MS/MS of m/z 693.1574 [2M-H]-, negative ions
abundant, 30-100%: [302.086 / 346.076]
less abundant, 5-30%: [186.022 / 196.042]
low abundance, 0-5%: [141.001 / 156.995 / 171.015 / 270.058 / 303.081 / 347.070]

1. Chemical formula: C17H17NO5S
2. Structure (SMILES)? COc1ccc(C(=O)O)cc1S(=O)(=O)NCC1Cc2ccccc21
3. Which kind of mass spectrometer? Bruker timsTOF Pro 2
4. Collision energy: 40 eV
5. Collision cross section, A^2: 252.7
